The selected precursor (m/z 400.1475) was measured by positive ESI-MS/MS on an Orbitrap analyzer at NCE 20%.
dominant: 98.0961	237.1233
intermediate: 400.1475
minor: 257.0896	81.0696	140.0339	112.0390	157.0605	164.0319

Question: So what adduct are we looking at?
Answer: [M+H]+
Question: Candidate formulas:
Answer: C18H20F3N3O4 (-0.9 ppm), C18H26ClN3O3S (+4.7 ppm), C15H22ClN7O4 (-4.9 ppm); 68 CHNOPSFCl formulas within 5 ppm
Question: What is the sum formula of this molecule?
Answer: C18H20F3N3O4
Question: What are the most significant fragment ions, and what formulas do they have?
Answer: 257.0896 C12H12F3N2O+, 237.1233 C12H17N2O3+, 98.0961 C6H12N+
Question: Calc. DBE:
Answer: 9
Question: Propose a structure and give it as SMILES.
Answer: O=C(CN1C(=O)CCC1=O)N1CCC(COc2cccc(C(F)(F)F)n2)CC1
